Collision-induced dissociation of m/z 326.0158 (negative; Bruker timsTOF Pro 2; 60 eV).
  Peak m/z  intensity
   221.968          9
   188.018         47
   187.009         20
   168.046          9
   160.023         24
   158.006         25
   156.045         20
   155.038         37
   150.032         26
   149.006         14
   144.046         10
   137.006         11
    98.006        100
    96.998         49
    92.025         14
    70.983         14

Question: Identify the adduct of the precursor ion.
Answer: [M-H]-
Question: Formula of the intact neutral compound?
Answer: C13H13NO5S2
Question: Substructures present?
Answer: ester, methoxy, aniline nitrogen, sulfonamide, benzene ring, thiophene
Question: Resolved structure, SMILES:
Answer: COC(=O)c1ccc(S(=O)(=O)Nc2ccsc2)cc1OC
